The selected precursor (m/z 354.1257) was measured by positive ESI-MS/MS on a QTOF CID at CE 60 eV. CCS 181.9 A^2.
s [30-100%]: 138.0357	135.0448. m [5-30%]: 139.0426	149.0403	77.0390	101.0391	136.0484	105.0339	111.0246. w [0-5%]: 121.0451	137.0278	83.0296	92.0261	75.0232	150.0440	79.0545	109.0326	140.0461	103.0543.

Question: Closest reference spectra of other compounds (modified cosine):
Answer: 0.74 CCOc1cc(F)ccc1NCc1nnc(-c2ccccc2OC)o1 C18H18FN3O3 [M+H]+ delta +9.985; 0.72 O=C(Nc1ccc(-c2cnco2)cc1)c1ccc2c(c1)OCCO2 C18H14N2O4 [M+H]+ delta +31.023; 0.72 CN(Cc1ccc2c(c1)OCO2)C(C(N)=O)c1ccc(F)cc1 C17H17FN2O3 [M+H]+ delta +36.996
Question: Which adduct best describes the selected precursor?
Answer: [M+H]+
Question: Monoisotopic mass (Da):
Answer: 353.1176
Question: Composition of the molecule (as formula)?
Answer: C19H16FN3O3
Question: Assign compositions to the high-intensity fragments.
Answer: 149.0403 C9H6FO+; 138.0357 C7H5FNO+; 105.0339 C7H5O+; 101.0391 C8H5+; 77.0390 C6H5+
Question: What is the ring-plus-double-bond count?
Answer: 13
Question: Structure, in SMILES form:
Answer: C#CCOc1ccc(F)cc1NCc1nnc(-c2ccccc2OC)o1
Question: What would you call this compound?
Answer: 5-fluoro-N-{[5-(2-methoxyphenyl)-1,3,4-oxadiazol-2-yl]methyl}-2-(prop-2-yn-1-yloxy)aniline
